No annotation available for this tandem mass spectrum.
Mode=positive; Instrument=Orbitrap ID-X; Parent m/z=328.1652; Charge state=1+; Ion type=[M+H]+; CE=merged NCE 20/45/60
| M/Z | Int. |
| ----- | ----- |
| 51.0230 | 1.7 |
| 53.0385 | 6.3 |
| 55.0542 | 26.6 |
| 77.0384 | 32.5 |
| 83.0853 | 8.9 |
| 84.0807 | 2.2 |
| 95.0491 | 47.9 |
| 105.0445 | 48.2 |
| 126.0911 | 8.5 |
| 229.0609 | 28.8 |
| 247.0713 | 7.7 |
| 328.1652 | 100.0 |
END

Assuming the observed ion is [M+H]+, M is 328.1652 - 1.0073 = 327.1579 Da.
For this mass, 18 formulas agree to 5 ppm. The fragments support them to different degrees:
C18H21N3O3 -1.1 ppm, 96%
C13H22ClN7O +1.5 ppm, 83%
C11H21N9OS -3.2 ppm, 96%
Parsimony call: C18H21N3O3 (-1.1 ppm, RDBE 10) beats C11H21N9OS, which covers the fragments equally but needs more heteroatom kinds.
Peak-by-peak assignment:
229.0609 C12H9N2O3+, loss of C6H13N
95.0491 C6H7O+, loss of C12H15N3O2
83.0853 C6H11+, loss of C12H11N3O3
77.0384 C6H5+, loss of C12H17N3O3; phenyl
55.0542 C4H7+, loss of C14H15N3O3
Formula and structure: C18H21N3O3; COc1cc(=O)n(-c2ccccc2)nc1C(=O)N1CCC(C)CC1
